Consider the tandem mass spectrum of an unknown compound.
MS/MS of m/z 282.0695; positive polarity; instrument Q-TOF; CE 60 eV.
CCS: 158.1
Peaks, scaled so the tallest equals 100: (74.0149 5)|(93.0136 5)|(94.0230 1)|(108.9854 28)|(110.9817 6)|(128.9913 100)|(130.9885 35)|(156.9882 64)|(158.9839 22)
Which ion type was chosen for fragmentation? [M+H-CH3OH]+. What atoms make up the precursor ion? C14H14ClFNO2+. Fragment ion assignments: 128.9913 C6H3ClF+, 93.0136 C6H2F+, 74.0149 C6H2+. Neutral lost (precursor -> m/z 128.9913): C8H11NO2. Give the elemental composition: C15H17ClFNO3. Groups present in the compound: ester; amide; methoxy; benzene ring; piperidine; aryl fluoride; aryl chloride. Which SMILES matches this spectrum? COC(=O)CC1CCCCN1C(=O)c1cc(Cl)ccc1F. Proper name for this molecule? methyl 2-[1-(5-chloro-2-fluorobenzoyl)piperidin-2-yl]acetate.
